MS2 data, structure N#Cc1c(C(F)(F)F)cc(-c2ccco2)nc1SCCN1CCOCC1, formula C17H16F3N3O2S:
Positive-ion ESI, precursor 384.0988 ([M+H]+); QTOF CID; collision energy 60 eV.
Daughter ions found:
Product m/z|INTENSITY (%)
70.0659|19
84.0815|13
114.0919|100
142.0532|30
173.0296|13
174.0258|12
211.0482|12
223.0142|25
229.0235|10
239.0433|17
257.0183|17
271.0152|22
